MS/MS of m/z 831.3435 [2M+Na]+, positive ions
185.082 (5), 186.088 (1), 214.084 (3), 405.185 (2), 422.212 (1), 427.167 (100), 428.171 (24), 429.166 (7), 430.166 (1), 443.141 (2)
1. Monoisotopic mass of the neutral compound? 404.1770
2. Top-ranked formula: C21H28N2O4S
3. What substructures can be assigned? amide; methoxy; aniline nitrogen; sulfonamide; benzene ring
4. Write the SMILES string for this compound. CCc1cccc(CC)c1NS(=O)(=O)c1cc(CCNC(C)=O)ccc1OC
5. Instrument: Bruker timsTOF Pro 2
6. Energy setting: stepped 20/40/60 eV
7. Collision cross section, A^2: 270.5
